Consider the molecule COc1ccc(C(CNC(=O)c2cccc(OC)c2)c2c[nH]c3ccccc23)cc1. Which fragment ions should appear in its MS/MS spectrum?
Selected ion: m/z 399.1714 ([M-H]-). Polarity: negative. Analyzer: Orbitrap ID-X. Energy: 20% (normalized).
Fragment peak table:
1) 150.0548 / 35 C8H8NO2-
2) 220.0752 / 13 C15H10NO-
3) 399.1689 / 100 C25H23N2O3-
